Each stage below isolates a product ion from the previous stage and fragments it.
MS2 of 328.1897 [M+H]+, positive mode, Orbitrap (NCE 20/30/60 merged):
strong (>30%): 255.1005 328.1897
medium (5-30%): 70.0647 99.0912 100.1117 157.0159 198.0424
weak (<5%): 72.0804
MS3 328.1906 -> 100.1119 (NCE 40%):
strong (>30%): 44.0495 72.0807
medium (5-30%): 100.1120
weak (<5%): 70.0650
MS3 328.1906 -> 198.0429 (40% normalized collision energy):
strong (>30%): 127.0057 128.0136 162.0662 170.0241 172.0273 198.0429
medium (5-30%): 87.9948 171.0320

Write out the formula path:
C15H27ClN5O+ -(C9H13ClN4O)-> C6H14N+
C15H27ClN5O+ -(C7H18N2)-> C8H9ClN3O+
- Which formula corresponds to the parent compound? C15H26ClN5O
- Elucidated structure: CCN(CC)CCn1ncc(N2CCN(C)CC2)c(Cl)c1=O
- What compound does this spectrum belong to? 4-chloro-2-[2-(diethylamino)ethyl]-5-(4-methyl-1-piperazinyl)-3(2H)-pyridazinone
